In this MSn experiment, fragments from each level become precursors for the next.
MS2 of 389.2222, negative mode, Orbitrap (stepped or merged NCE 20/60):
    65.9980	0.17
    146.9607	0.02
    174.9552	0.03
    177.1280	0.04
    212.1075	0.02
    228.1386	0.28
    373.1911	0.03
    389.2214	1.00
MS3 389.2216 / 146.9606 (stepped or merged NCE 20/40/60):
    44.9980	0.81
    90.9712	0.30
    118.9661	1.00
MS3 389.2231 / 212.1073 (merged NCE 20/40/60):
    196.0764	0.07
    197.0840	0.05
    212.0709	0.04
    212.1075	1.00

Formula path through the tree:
C25H29N2O2-, minus C11H15NO gives C14H14NO-
Note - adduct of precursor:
[M-H]-
What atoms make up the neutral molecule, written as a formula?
C25H30N2O2
Likely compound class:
Phenylpropanoids and polyketides > Cinnamic acids and derivatives > Hydroxycinnamic acids and derivatives
Any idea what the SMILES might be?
CC(C)c1cc(C=C(C#N)C(=O)NCCCc2ccccc2)cc(C(C)C)c1O
